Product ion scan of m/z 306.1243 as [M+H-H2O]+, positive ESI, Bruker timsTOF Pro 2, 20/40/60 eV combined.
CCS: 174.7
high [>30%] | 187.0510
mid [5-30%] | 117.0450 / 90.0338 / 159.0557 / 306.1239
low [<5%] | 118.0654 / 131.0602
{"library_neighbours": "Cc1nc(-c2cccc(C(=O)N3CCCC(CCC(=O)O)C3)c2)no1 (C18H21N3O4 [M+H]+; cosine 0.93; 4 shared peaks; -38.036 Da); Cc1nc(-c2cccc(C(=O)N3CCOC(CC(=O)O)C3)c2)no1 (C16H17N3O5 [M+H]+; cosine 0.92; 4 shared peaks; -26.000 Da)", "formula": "C18H17N3O3", "fragments": "187.0510 C10H7N2O2+; 117.0450 C7H5N2+; 90.0338 C6H4N+", "rdbe": "12", "name": "N-{[2-(hydroxymethyl)phenyl]methyl}-3-(5-methyl-1,2,4-oxadiazol-3-yl)benzamide", "smiles": "c1(CNC(=O)c2cccc(-c3noc(C)n3)c2)ccccc1CO"}
